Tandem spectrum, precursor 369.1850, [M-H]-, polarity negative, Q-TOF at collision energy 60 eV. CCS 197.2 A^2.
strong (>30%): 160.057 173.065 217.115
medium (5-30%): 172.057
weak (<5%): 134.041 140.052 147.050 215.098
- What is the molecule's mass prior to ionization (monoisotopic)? 370.1917
- Which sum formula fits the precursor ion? C19H22FN6O-
- Product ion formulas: 217.115 C13H14FN2-, 173.065 C11H8FN-, 172.057 C11H7FN-, 160.057 C10H7FN-, 147.050 C9H6FN-, 134.041 C8H5FN-
- Note: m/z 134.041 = C8H5FN-
- Precursor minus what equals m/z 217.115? C6H8N4O
- Formula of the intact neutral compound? C19H23FN6O
- What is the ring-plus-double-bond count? 11
- What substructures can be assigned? urea, benzene ring, indole, piperidine, aryl fluoride
- Structure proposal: CCn1ncnc1CNC(=O)N1CCC(c2c[nH]c3ccc(F)cc23)CC1
